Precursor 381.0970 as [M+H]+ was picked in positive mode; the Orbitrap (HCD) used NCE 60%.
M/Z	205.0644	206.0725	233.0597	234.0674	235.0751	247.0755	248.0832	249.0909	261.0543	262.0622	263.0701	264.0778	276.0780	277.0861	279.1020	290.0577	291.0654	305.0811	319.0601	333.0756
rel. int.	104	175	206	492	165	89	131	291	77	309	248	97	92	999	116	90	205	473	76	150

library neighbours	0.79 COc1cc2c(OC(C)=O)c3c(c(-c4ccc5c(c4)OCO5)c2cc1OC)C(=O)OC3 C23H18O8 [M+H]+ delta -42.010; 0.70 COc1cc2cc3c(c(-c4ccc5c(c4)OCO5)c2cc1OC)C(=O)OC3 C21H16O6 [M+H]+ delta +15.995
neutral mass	380.0896
formula	C21H16O7
np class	Shikimates and Phenylpropanoids > Lignans > Arylnaphthalene and aryltetralin lignans
smiles	COc1cc2c(O)c3c(c(-c4ccc5c(c4)OCO5)c2cc1OC)C(=O)OC3
name	Diphyllin
reported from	Cleistanthus collinus, Justicia procumbens, among others
